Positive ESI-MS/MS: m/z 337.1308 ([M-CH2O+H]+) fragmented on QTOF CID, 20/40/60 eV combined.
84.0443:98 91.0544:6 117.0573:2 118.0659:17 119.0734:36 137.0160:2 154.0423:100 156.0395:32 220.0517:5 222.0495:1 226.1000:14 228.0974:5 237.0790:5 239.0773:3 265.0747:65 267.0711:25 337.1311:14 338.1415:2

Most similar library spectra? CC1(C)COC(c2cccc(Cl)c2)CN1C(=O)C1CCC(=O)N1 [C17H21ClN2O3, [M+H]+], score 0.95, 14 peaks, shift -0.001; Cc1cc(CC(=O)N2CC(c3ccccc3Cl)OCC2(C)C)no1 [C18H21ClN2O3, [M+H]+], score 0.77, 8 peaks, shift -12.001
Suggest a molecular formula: C19H18N4O4
What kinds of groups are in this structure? amide; benzene ring; pyridine
In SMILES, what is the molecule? CC(NC(=O)CCc1nc(-c2ccccn2)no1)c1ccc2c(c1)OCO2
